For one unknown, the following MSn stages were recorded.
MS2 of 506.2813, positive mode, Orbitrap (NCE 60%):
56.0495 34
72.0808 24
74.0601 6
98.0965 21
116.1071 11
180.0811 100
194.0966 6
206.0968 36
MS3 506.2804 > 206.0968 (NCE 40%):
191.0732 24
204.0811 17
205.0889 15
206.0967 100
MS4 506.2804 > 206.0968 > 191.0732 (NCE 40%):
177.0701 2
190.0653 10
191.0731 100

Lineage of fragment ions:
C33H36N3O2+ -(C18H24N2O2)-> C15H12N+ -(CH3)-> C14H9N+
Adduct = [M+H]+
Formula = C33H35N3O2
Smiles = CC(C)NCC(O)COC(Cn1c2ccccc2c2ccccc21)Cn1c2ccccc2c2ccccc21
